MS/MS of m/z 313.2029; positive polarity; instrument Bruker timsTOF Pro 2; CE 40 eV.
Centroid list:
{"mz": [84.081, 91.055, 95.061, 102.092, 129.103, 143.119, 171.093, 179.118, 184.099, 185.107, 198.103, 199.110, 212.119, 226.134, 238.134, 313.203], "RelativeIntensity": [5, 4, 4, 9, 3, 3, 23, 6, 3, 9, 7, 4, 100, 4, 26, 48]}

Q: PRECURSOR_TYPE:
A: [M+H]+
Q: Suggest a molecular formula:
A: C18H24N4O
Q: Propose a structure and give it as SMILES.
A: OCCCN1CCN(c2ccnc(Cc3ccccc3)n2)CC1
Q: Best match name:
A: 3-[4-(2-benzylpyrimidin-4-yl)piperazin-1-yl]propan-1-ol
